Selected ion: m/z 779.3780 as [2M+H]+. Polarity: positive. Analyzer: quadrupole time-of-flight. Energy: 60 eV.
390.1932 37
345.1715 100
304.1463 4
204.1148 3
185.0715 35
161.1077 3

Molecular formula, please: C22H23N5O2
Fragment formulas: 390.1932 C22H24N5O2+; 345.1715 C21H21N4O+; 185.0715 C11H9N2O+
Number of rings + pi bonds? 14
Annotated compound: N-[2-(carbamoylmethyl)-1,2,3,4-tetrahydroisoquinolin-7-yl]-4-methyl-1-phenyl-1H-pyrazole-3-carboxamide
Write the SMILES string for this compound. c12ccc(NC(=O)c3nn(-c4ccccc4)cc3C)cc1CN(CC(N)=O)CC2
